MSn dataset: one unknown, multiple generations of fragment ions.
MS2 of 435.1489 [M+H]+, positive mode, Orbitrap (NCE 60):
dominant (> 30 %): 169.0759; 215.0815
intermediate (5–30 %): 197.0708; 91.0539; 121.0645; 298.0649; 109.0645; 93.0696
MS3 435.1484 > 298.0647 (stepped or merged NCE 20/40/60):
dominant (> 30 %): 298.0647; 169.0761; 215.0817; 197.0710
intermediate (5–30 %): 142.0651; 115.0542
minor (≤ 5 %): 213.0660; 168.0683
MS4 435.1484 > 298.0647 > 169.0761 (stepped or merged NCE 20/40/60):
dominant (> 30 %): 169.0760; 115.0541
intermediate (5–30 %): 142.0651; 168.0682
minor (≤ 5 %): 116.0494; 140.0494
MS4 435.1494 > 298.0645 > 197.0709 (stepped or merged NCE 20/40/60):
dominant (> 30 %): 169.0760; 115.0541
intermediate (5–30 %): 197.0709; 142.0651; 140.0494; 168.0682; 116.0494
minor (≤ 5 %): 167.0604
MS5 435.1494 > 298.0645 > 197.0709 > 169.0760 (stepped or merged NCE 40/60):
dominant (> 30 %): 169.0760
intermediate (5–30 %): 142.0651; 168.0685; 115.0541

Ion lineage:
C23H23N4O3S+ -(C8H11NO)-> C15H12N3O2S+
Q: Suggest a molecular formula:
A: C23H22N4O3S
Q: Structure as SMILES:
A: COc1ccccc1CNC(=O)CSc1nc2c(-c3ccccc3)c[nH]c2c(=O)n1C
